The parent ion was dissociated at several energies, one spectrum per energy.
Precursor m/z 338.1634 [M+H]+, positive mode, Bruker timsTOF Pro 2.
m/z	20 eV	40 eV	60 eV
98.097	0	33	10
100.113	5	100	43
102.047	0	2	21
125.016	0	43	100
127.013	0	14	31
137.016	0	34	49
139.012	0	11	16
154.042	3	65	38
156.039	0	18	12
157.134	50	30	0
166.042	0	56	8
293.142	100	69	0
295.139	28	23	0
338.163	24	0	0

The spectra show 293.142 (C16H22ClN2O+) as the strongest signal at low energy, with 125.016 (C7H6Cl+) taking its place at high energy.
Major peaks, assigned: 293.142 C16H22ClN2O+, 166.042 C9H9ClN+, 157.134 C8H17N2O+, 154.042 C8H9ClN+, 137.016 C8H6Cl+, 125.016 C7H6Cl+, 102.047 C8H6+, 100.113 C6H14N+. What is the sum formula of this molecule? C17H24ClN3O2. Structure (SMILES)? CC1CCCN(C(=O)CNC(C)(C(N)=O)c2cccc(Cl)c2)C1.
